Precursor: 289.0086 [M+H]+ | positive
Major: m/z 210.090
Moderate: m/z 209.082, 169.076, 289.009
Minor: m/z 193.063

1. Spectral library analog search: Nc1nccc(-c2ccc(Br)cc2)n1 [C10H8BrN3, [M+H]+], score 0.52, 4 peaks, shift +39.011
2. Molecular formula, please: C12H9BrN4
3. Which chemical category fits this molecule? Organoheterocyclic compounds / Indoles and derivatives
4. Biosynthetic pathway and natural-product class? Alkaloids > Histidine alkaloids
5. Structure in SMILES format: Nc1nccc(-c2c[nH]c3ccc(Br)cc23)n1
6. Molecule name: 4-(5-bromo-1H-indol-3-yl)pyrimidin-2-amine
7. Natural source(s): Aplidium meridianum
8. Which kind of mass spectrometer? Orbitrap ID-X
9. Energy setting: 45% (normalized)
